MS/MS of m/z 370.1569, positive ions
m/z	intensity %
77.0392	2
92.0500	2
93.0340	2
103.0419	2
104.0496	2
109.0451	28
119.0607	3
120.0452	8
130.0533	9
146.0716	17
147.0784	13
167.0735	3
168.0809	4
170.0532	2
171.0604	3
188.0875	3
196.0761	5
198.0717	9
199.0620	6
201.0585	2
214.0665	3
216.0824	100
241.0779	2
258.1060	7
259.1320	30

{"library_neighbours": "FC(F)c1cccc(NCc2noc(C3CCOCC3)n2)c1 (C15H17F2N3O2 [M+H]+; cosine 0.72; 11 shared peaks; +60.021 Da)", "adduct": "[M+H]+", "neutral_mass": "369.1489", "formula": "C20H20FN3O3", "precursor_ion": "C20H21FN3O3+", "diagnostic_ions": "109.0451 = fluorobenzyl", "smiles": "Fc1cccc(Oc2ccccc2NCc2noc(C3CCOCC3)n2)c1", "instrument": "Bruker timsTOF Pro 2", "collision_energy": "stepped 20/40/60 eV", "ccs": "196.1"}
